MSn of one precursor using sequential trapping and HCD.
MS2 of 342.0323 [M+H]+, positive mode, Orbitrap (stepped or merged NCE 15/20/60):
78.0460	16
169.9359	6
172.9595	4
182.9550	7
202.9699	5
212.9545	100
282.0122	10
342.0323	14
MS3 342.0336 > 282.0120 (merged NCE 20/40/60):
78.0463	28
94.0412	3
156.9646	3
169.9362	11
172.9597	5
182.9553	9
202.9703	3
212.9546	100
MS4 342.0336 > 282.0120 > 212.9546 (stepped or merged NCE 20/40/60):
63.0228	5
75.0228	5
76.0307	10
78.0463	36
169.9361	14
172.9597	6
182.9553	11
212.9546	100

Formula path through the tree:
C14H17BrNO4+ -(C2H4O2)-> C12H13BrNO2+ -(C4H7N)-> C8H6BrO2+
MolecularFormula: C14H16BrNO4. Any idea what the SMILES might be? C1CCC(C(=O)OC)N1C(=O)c1ccc(OC)c(Br)c1.
